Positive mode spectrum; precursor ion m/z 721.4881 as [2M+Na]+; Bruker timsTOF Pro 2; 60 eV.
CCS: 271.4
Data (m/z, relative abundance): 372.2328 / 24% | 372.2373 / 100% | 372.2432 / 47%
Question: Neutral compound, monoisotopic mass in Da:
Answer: 349.2478
Question: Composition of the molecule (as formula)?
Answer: C18H31N5O2
Question: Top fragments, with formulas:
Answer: 372.2373 C18H31N5NaO2+
